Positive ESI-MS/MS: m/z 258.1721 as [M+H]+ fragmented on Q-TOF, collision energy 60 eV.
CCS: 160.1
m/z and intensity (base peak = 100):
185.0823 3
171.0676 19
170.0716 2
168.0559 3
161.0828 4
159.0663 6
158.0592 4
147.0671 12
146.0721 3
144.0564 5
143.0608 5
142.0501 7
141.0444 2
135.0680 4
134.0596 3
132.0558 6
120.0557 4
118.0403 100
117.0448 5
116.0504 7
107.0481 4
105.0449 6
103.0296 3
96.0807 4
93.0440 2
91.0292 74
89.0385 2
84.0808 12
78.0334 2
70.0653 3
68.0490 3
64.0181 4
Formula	C14H19N5
Smiles	N#Cc1ccc(N2CCC(N3CCCC3)C2)nc1N
